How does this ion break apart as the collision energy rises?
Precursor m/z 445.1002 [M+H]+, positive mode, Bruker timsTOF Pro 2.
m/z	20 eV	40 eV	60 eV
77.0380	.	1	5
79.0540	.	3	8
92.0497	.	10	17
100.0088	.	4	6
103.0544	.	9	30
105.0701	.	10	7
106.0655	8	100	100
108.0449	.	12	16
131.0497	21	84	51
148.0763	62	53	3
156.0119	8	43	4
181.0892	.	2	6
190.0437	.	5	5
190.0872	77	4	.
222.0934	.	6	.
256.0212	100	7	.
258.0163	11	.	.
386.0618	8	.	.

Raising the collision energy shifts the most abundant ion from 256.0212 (C9H10N3O2S2+) to 106.0655 (C7H8N+).
Q: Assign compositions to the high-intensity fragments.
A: 256.0212 C9H10N3O2S2+; 190.0872 C11H12NO2+; 156.0119 C6H6NO2S+; 148.0763 C9H10NO+; 131.0497 C9H7O+; 106.0655 C7H8N+; 105.0701 C8H9+; 103.0544 C8H7+
Q: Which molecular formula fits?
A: C20H20N4O4S2
Q: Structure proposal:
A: CC(=O)NC(CC(=O)Nc1ccc(S(=O)(=O)Nc2nccs2)cc1)c1ccccc1
